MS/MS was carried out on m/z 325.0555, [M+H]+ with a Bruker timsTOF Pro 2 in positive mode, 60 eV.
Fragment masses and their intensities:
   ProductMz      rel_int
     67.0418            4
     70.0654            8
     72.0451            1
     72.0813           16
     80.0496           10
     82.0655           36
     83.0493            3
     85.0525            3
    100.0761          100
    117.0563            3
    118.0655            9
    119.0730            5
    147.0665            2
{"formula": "C14H17BrN2O2", "smiles": "CC1OCCNC1C(=O)N1CCc2cc(Br)ccc21", "name": "5-bromo-1-[(2R,3S)-2-methylmorpholine-3-carbonyl]-2,3-dihydro-1H-indole"}
